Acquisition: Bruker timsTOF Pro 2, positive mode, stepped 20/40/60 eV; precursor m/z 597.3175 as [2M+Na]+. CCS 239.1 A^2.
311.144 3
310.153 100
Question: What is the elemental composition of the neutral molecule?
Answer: C16H21N3O2
Question: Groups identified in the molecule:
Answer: amide; alcohol; pyridine; imidazole
Question: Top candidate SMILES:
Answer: n12cccc(C)c1nc(CNC(=O)C(C)(O)C1CCC1)c2
